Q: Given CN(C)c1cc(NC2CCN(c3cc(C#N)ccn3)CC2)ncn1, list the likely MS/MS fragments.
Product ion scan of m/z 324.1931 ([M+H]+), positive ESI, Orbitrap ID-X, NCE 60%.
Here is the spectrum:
55.0540  51
67.0539  39
121.0393  70
132.0552  1000
139.0975  96
142.0648  37
158.0709  246
186.1023  63
